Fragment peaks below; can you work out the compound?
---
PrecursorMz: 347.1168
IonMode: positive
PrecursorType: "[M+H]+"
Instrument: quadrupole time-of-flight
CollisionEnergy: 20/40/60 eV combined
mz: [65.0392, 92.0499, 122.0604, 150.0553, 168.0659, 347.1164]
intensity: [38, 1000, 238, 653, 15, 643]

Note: [M+H]+ assumed; M = 347.1168 - 1.0073 = 346.1095 Da.
Mass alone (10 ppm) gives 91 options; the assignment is C18H19ClN2O3, error +3.2 ppm, RDBE 10.
Fragment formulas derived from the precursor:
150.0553 C8H8NO2+, loss of C10H12ClNO
122.0604 C7H8NO+, loss of C11H12ClNO2
92.0499 C6H6N+, loss of C12H14ClNO3
65.0392 C5H5+, loss of C13H15ClN2O3
Our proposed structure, COc1cc(C)cnc1C(=O)N1CCC(Oc2ccccc2Cl)C1, matches the formula C18H19ClN2O3.
